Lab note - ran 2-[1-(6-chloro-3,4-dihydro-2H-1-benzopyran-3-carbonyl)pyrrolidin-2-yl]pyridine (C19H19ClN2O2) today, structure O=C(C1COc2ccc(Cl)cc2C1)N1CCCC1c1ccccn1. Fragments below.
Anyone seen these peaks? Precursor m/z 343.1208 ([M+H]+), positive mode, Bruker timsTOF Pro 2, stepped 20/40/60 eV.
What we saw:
- 80.050; 0.10 = C5H6N+
- 103.055; 0.10 = C8H7+
- 117.058; 0.14 = C8H7N+
- 120.081; 0.08 = C8H10N+
- 130.066; 0.04 = C9H8N+
- 131.050; 0.02 = C9H7O+
- 132.058; 0.06
- 132.082; 0.24 = C9H10N+
- 139.032; 0.10 = C8H8Cl+
- 149.108; 0.36 = C9H13N2+
- 167.026; 0.10 = C9H8ClO+
- 343.122; 1.00 = C19H20ClN2O2+
